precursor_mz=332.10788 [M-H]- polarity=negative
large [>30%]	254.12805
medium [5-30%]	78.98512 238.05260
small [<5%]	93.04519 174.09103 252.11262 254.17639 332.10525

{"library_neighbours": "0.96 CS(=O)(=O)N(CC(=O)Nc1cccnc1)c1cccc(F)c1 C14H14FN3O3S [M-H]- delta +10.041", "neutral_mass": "333.1147", "formula": "C16H19N3O3S", "smiles": "Cc1ccc(C)c(N(CC(=O)Nc2cccnc2)S(C)(=O)=O)c1", "name": "2-[2,5-dimethyl(methylsulfonyl)anilino]-N-(3-pyridinyl)acetamide", "instrument": "Orbitrap ID-X", "collision_energy": "NCE 20"}
